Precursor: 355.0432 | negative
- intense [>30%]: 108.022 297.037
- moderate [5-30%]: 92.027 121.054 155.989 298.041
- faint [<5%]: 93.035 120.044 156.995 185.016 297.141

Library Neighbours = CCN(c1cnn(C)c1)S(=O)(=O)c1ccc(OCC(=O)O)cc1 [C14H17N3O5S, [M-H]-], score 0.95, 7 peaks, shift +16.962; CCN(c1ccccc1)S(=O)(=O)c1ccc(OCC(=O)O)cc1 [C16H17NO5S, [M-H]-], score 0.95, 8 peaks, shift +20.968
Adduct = [M-H]-
Candidate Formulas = C14H16N2O5S2 (+1.2 ppm), C8H13ClF4N4O5 (-1.6 ppm), C8H14F5N4O2PS (+2.7 ppm); 155 CHNOPSFCl formulas within 10 ppm
Formula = C14H16N2O5S2
Smiles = Cc1ncsc1CN(C)S(=O)(=O)c1ccc(OCC(=O)O)cc1
Instrument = Bruker timsTOF Pro 2
Collision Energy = 20/40/60 eV combined
Ccs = 173.3
